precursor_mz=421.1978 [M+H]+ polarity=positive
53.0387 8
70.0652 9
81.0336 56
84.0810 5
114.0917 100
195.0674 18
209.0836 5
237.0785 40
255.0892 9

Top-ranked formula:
C22H24N6O3
Major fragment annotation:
195.0674 C11H7N4+, 114.0917 C6H12NO+, 84.0810 C5H10N+, 81.0336 C5H5O+, 70.0652 C4H8N+, 53.0387 C4H5+
Q: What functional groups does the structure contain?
amide; tertiary amine; benzene ring; morpholine; furan
Deduced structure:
Nc1c(C(=O)NCc2ccco2)c2nc3ccccc3nc2n1CCN1CCOCC1
MS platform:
Orbitrap ID-X
Collision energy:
NCE 60
